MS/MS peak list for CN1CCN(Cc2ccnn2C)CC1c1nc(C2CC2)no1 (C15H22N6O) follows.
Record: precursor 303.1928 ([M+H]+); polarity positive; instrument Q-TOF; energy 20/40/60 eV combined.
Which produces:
major:
193.146 [C10H17N4+]	95.061 [C5H7N2+]	98.085 [C5H10N2+]
minor:
97.077 [C5H9N2+]
